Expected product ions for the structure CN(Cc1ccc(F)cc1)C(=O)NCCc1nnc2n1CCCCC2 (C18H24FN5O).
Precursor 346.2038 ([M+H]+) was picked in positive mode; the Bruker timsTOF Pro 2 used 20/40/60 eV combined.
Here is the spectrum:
Ion m/z	height [%]
108.0559	2
109.0636	4
122.0718	6
164.1190	11
207.1252	100
346.2044	3
